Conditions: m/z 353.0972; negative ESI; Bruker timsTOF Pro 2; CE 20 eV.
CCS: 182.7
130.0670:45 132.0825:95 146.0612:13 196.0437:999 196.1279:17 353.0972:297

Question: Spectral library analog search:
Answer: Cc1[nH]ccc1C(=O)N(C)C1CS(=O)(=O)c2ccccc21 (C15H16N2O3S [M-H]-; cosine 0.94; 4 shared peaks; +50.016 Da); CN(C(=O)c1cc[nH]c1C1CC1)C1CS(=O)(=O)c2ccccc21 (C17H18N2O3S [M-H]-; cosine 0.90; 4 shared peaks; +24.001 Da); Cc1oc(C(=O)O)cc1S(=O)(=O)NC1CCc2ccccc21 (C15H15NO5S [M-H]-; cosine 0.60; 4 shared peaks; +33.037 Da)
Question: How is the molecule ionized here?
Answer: [M-H]-
Question: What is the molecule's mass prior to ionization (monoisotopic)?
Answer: 354.1038
Question: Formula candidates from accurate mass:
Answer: C19H18N2O3S (+1.9 ppm), C21H16F2O3 (-6.4 ppm), C10H17F2N6O4P (+7.9 ppm); 109 CHNOPSFCl formulas within 10 ppm
Question: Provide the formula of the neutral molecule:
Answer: C19H18N2O3S
Question: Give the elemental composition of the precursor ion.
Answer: C19H17N2O3S-
Question: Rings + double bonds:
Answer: 12
Question: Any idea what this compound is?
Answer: N-(1,1-dioxo-2,3-dihydro-1lambda6-benzothiophen-3-yl)-N,2-dimethyl-1H-indole-3-carboxamide
Question: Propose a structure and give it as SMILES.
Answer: Cc1[nH]c2ccccc2c1C(=O)N(C)C1CS(=O)(=O)c2ccccc21
